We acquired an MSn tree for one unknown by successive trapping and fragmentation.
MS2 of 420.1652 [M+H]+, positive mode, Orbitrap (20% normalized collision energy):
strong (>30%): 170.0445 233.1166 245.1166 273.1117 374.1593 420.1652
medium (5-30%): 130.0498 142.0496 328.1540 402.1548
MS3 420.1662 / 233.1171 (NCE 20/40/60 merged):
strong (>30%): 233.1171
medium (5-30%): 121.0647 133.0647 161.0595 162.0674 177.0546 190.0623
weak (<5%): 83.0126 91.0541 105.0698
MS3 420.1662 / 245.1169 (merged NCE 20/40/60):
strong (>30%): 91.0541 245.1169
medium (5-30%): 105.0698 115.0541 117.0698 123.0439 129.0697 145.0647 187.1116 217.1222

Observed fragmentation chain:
C21H26NO8+, minus C7H9NO5 gives C14H17O3+
C21H26NO8+, minus C6H9NO5 gives C15H17O3+
1. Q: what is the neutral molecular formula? C21H25NO8
2. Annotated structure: CCCCc1cc(=O)oc2c(C)c(OCC(=O)NC(CCC(=O)O)C(=O)O)ccc12
3. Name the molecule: EiM07-16978
